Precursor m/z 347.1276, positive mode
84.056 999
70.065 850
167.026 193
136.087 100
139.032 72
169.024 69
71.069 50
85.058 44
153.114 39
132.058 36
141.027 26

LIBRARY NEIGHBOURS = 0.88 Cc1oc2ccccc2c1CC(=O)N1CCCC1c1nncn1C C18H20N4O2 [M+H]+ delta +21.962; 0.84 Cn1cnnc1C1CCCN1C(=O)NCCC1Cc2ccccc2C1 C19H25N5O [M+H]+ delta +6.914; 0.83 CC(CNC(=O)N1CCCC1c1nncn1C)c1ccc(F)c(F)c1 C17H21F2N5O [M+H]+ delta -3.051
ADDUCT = [M+H]+
NEUTRAL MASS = 346.1197
CANDIDATE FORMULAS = C17H19ClN4O2 (+1.9 ppm), C10H13F3N10O (-6.5 ppm), C10H15F5N6O2 (+7.7 ppm), C14H19FN2O7 (+7.8 ppm); 89 CHNOPSFCl formulas within 10 ppm
FORMULA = C17H19ClN4O2
SMILES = Cn1cnnc1C1CCCN1C(=O)C1COc2ccc(Cl)cc2C1
NAME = 3-[1-(6-chloro-3,4-dihydro-2H-1-benzopyran-3-carbonyl)pyrrolidin-2-yl]-4-methyl-4H-1,2,4-triazole
INSTRUMENT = Bruker timsTOF Pro 2
COLLISION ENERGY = 40 eV
CCS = 169.2
